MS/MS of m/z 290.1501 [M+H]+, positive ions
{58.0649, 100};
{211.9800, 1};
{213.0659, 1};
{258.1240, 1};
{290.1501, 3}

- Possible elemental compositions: C15H19N3O3 (+0.6 ppm), C8H19N9OS (-1.7 ppm), C9H20N7O2P (+4.2 ppm); 10 CHNOPSFCl formulas within 5 ppm
- MolecularFormula: C15H19N3O3
- Top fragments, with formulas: 58.0649 C3H8N+
- Structural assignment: COC(=O)c1c(NC(=O)CN(C)C)c2ccccc2n1C
- Which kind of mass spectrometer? Orbitrap ID-X
- Which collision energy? 20% (normalized)
